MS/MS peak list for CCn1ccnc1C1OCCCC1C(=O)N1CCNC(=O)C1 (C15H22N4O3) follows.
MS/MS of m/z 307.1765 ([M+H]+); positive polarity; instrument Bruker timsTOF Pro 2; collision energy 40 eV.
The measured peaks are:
(207.114 1000); (189.103 119); (179.082 169); (163.123 70); (163.088 64); (161.108 107); (151.086 58); (135.092 95); (133.076 58); (123.056 193); (111.044 171); (99.056 118)
CCS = 166.8
